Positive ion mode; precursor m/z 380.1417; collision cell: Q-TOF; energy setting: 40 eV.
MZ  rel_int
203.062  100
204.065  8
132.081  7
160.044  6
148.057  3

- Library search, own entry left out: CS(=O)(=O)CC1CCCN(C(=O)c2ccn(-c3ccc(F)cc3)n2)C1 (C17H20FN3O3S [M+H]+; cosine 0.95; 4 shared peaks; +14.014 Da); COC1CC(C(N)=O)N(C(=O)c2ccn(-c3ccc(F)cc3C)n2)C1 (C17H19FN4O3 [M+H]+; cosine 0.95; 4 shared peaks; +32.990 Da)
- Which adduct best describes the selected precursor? [M+H]+
- Formula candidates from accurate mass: C15H24Cl2FN5O (+0.6 ppm), C14H18FN9OS (+1.4 ppm), C21H18FN3O3 (+3.2 ppm), C15H27Cl2N5S (-5.3 ppm), C21H21ClF3N (+7.8 ppm); 113 CHNOPSFCl formulas within 10 ppm
- Give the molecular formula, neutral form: C21H18FN3O3
- Assign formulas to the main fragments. 203.062 C11H8FN2O+, 160.044 C9H5FN2+
- Translate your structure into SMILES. Cc1cc(F)ccc1-n1ccc(C(=O)N2Cc3ccccc3CC2C(=O)O)n1
